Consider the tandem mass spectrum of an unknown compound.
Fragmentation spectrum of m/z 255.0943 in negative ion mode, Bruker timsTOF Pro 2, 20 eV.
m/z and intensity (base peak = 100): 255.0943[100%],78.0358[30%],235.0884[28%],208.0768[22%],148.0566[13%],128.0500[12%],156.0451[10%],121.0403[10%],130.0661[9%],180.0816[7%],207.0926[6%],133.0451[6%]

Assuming [M-H]-, what neutral mass results? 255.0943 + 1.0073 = 256.1016 Da.
Accurate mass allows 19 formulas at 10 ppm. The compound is C15H13FN2O (+1.5 ppm, 10 rings plus double bonds).
Which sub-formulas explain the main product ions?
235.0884 C15H11N2O-, loss of hydrogen fluoride (FH)
208.0768 C14H10NO-, loss of CH2FN
156.0451 C10H6NO-, loss of C5H6FN
148.0566 C9H7FN-, loss of C6H5NO
130.0661 C9H8N-, loss of C6H4FNO
128.0500 C9H6N-, loss of C6H6FNO
121.0403 C6H5N2O-, loss of C9H7F
Fragment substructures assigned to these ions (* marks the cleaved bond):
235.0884 *c1ccccc1C1CC1NC(=O)c1ccncc1
156.0451 *C(=O)NC1CC1c1ccccc1*
148.0566 *NC1CC1c1ccccc1F
130.0661 *NC1CC1c1ccccc1*
The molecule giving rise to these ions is O=C(NC1CC1c1ccccc1F)c1ccncc1 (C15H13FN2O).
